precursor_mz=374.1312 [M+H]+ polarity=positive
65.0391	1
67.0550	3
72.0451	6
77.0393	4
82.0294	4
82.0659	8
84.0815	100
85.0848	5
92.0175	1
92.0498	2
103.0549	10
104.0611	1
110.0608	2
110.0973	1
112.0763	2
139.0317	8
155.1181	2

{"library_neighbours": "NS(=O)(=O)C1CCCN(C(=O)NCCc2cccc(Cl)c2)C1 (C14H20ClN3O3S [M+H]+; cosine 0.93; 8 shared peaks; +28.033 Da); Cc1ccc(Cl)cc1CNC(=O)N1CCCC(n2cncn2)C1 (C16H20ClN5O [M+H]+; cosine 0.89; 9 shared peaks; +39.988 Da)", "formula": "C16H24ClN3O3S", "smiles": "C1CC(S(=O)(=O)N(C)C)CN(C(=O)NCCc2cccc(Cl)c2)C1", "instrument": "Bruker timsTOF Pro 2", "collision_energy": "60 eV", "ccs": "178.6"}
